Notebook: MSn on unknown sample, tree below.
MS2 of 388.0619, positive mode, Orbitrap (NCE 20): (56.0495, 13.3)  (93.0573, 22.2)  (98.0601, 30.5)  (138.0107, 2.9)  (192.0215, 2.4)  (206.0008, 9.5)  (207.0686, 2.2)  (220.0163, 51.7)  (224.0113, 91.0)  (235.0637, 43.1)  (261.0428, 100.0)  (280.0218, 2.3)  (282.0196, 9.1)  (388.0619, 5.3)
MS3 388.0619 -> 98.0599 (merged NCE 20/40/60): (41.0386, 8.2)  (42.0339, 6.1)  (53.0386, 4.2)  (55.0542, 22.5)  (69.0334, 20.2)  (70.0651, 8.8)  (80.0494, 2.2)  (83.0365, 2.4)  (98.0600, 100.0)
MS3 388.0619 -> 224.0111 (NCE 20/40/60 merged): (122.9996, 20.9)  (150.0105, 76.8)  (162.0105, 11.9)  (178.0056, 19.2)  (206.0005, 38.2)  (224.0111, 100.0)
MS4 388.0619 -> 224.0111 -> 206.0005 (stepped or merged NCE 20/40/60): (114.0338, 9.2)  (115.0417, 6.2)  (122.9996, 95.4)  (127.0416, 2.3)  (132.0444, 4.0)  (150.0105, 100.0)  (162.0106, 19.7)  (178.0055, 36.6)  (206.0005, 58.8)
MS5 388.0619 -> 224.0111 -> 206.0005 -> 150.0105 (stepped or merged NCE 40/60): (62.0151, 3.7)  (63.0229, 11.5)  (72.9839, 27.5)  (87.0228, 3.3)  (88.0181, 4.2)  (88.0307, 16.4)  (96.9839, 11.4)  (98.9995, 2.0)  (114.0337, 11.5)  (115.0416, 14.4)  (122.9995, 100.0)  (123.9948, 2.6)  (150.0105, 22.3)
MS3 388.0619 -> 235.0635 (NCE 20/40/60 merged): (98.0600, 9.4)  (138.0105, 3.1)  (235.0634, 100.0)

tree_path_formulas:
C19H16Cl2N3O2+ -(C7H4ClNO)-> C12H12ClN2O+
ADDUCT	[M+H]+
FORMULA	C19H15Cl2N3O2
SMILES	Cc1cc(C(=CNc2ccc(Cl)cc2)C(=O)Nc2ccc(Cl)cc2)on1
NAME	CCMI
